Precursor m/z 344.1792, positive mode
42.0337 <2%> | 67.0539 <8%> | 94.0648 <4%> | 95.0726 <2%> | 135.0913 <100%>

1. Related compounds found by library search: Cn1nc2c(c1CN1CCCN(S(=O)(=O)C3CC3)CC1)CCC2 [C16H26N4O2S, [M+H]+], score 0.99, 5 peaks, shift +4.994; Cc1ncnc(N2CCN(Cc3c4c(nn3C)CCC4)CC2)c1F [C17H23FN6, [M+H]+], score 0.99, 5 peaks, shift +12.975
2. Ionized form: [M+H]+
3. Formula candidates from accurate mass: C19H25N3OS (+0.3 ppm), C11H21N9O4 (+0.8 ppm), C18H27ClFNO2 (+1.4 ppm), C16H26FN3O2S (-3.1 ppm), C17H30NO2PS (-4.6 ppm); 22 CHNOPSFCl formulas within 5 ppm
4. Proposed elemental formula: C19H25N3OS
5. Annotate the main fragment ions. 135.0913 C8H11N2+, 94.0648 C6H8N+, 67.0539 C5H7+
6. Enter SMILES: Cn1nc(CN(C(=O)Cc2cccs2)C2CCCC2)c2c1CCC2
7. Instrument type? Orbitrap ID-X
8. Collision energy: NCE 60%
